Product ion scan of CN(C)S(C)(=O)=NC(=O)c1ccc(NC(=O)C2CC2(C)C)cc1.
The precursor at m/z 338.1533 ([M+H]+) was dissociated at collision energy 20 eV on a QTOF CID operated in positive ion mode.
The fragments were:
strong (>30%): 216.1025 [C13H14NO2+] 338.1536 [C16H24N3O3S+]
medium (5-30%): 120.0448 [C7H6NO+] 215.1182
